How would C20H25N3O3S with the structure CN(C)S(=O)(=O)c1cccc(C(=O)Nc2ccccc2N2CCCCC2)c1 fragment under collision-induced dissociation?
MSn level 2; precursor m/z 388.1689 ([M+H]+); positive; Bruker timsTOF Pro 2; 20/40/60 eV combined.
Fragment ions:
s > 30 %: [388.1709 [C20H26N3O3S+]]
m 5–30 %: [212.0385 [C9H10NO3S+], 175.1238 [C11H15N2+], 171.0924 [C11H11N2+], 168.9961 [C7H5O3S+], 105.0340 [C7H5O+]]
w ≤ 5 %: [370.1598 [C20H24N3O2S+], 121.0290]
